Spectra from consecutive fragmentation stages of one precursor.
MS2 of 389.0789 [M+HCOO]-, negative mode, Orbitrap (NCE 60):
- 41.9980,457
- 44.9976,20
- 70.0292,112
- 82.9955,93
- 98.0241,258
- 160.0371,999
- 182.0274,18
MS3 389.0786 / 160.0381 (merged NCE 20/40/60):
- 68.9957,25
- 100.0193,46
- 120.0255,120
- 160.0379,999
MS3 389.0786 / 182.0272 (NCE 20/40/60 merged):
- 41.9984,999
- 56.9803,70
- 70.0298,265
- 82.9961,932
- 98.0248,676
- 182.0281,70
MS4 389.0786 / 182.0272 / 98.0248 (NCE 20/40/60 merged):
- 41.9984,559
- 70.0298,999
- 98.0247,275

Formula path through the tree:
C16H16F3N2O4S-, minus C9H11NO4S gives C7H5F3N-
1. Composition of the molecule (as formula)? C15H15F3N2O2S
2. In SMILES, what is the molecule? CC(O)(CNC(=O)Nc1cccc(C(F)(F)F)c1)c1cccs1
